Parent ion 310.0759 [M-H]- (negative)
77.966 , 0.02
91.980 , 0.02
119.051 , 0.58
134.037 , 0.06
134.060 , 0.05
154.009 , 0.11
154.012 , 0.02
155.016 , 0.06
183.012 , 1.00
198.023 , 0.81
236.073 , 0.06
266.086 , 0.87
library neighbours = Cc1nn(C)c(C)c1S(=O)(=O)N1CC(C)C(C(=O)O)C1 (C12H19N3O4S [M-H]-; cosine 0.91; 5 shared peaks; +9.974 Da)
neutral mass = 311.0827
formula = C14H17NO5S
fragments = 266.086 C13H16NO3S-, 198.023 C8H8NO3S-, 183.012 C8H7O3S-, 154.009 C7H6O2S-, 119.051 C8H7O-
smiles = O=C(O)C1CCCN(S(=O)(=O)c2cccc3c2OCC3)C1
instrument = Bruker timsTOF Pro 2
collision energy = 40 eV
ccs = 163.2
